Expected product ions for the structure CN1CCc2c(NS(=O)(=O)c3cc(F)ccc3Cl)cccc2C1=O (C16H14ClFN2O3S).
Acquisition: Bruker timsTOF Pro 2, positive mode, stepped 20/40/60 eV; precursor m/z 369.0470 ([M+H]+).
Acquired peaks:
# strong
175.087,369.048
# medium
134.061
# weak
106.066,118.066,119.073,160.063
CCS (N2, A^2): 178.6
